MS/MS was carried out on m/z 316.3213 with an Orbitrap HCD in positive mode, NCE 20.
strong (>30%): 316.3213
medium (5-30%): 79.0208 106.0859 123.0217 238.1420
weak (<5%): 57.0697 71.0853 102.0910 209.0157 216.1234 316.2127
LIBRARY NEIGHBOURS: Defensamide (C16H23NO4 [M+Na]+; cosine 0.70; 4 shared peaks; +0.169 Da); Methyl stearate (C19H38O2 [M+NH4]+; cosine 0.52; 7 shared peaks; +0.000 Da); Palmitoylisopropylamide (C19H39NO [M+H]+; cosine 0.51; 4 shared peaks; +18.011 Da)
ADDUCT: [M+NH4]+
NEUTRAL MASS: 298.2872
CANDIDATE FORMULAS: C19H38O2 (+1.0 ppm)
FORMULA: C19H38O2
CLASS: Lipids and lipid-like molecules > Fatty Acyls > Fatty acids and conjugates
SMILES: CCCCCCCCCCCCCCCCCCC(=O)O
NAME: Nonadecanoic acid
